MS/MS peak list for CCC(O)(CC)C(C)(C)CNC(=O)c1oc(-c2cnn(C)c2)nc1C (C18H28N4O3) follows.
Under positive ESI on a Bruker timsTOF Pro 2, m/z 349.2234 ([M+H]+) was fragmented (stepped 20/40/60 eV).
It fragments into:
349.225|100 C18H29N4O3+,331.213|8 C18H27N4O2+,247.120|5 C12H15N4O2+,219.089|23 C10H11N4O2+,207.088|3 C9H11N4O2+,190.062|24 C9H8N3O2+,164.083|7 C8H10N3O+,162.067|12 C8H8N3O+,134.072|16 C7H8N3+,109.041|20 C5H5N2O+,108.056|11
